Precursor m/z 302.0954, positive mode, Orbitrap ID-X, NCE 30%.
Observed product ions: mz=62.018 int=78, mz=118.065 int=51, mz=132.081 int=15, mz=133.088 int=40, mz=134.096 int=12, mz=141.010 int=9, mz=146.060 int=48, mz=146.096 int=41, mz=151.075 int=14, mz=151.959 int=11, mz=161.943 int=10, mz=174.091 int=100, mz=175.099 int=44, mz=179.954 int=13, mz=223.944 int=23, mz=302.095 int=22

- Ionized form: [M+H]+
- Exact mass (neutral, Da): 301.0870
- Which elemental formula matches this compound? C17H16ClNO2
- Note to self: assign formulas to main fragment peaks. 174.091 C11H12NO+, 146.060 C9H8NO+, 118.065 C8H8N+
- Can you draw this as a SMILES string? O=C(COc1ccccc1Cl)N1CCCc2ccccc21
